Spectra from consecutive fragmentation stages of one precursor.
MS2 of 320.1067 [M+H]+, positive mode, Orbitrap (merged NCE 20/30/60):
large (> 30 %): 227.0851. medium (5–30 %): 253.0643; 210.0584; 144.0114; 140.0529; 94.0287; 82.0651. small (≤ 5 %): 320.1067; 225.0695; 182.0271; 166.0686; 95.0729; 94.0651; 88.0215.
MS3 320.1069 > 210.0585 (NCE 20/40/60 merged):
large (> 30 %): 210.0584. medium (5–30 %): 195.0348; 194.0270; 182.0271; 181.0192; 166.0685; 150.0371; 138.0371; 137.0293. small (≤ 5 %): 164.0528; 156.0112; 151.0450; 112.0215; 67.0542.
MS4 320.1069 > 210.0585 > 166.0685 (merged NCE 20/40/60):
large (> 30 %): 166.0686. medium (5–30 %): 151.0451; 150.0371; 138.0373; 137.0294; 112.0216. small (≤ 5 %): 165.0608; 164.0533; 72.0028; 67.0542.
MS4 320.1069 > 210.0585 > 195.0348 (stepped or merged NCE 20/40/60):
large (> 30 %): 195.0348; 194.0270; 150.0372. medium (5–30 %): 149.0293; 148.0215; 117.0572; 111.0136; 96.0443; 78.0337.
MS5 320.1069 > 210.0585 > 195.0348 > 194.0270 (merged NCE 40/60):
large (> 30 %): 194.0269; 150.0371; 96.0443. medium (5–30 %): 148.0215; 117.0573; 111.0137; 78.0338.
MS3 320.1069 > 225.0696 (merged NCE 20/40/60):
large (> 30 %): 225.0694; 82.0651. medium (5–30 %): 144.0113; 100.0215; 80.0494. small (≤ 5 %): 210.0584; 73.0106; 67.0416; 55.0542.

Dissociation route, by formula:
C15H18N3O3S+ -(C5H6N2O)-> C10H12NO2S+ -(CO2)-> C9H12NS+
C15H18N3O3S+ -(C5H6N2O)-> C10H12NO2S+ -(CH3)-> C9H9NO2S+ -(H)-> C9H8NO2S+
C15H18N3O3S+ -(C5H5NO)-> C10H13N2O2S+
formula	C15H17N3O3S
smiles	Cc1nc(C2CCN(C(=O)c3ccc[nH]3)CC2)sc1C(=O)O
